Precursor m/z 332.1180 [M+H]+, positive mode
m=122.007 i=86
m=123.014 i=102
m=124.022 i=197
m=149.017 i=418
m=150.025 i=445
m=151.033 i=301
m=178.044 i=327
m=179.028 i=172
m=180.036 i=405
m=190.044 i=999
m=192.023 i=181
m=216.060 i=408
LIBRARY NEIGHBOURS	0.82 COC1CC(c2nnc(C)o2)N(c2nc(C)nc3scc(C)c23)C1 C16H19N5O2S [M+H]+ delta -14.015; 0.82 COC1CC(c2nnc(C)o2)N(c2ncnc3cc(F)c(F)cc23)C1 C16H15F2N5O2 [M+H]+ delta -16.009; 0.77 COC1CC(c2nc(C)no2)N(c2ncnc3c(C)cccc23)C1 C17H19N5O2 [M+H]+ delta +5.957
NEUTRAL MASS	331.1103
CANDIDATE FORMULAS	C23H13N3 (-0.7 ppm), C15H17N5O2S (+1.3 ppm), C8H20ClFN7O2P (+5.6 ppm); 58 CHNOPSFCl formulas within 10 ppm
FORMULA	C15H17N5O2S
FRAGMENTS	216.060 C11H10N3S+; 190.044 C9H8N3S+; 178.044 C8H8N3S+; 151.033 C7H7N2S+; 150.025 C7H6N2S+; 149.017 C7H5N2S+
SMILES	COC1CC(c2nnc(C)o2)N(c2ncnc3sc(C)cc23)C1
NAME	2-[(2R,4S)-4-methoxy-1-{6-methylthieno[2,3-d]pyrimidin-4-yl}pyrrolidin-2-yl]-5-methyl-1,3,4-oxadiazole
INSTRUMENT	Bruker timsTOF Pro 2
COLLISION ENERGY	60 eV
CCS	178.7
